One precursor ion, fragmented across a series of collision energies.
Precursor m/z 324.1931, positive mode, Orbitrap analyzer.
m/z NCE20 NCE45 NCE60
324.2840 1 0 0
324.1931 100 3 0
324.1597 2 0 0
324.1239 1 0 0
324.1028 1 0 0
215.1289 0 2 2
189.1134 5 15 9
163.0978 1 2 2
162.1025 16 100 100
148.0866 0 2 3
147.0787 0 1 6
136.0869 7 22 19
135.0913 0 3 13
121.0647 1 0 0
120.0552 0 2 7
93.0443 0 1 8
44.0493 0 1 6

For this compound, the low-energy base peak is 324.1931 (C17H22N7+) and the high-energy base peak is 162.1025 (C9H12N3+).
Which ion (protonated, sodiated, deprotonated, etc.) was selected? [M+H]+. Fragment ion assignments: 189.1134 C10H13N4+, 162.1025 C9H12N3+, 136.0869 C7H10N3+, 135.0913 C8H11N2+. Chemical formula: C17H21N7. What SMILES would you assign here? Cc1cc(N2CCN(c3ncncc3C)CC2)n2nc(C)cc2n1.
